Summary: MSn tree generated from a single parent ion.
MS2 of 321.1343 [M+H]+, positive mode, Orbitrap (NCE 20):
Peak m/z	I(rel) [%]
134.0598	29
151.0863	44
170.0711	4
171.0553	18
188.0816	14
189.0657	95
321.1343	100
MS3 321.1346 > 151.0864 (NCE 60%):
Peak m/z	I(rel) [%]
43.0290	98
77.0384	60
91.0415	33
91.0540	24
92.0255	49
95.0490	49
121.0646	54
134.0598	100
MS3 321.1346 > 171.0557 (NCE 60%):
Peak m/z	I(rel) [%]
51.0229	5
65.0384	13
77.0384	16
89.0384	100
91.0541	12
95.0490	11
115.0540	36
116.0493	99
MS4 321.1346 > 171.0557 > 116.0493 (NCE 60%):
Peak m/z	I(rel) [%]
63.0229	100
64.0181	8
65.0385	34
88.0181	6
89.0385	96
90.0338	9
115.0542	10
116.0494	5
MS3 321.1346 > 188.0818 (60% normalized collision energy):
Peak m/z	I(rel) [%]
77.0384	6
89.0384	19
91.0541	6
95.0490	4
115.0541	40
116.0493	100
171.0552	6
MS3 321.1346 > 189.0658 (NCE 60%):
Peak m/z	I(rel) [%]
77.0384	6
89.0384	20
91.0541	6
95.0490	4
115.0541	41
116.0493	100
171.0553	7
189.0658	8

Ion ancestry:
C18H17N4O2+ -(C10H6N2O)-> C8H11N2O+
C18H17N4O2+ -(C8H10N2O)-> C10H7N2O+ -(C2HNO)-> C8H6N+
C18H17N4O2+ -(C8H7NO)-> C10H10N3O+
{"formula": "C18H16N4O2", "smiles": "COc1ccc(C=NNC(=O)c2cc(-c3ccccc3)n[nH]2)cc1"}
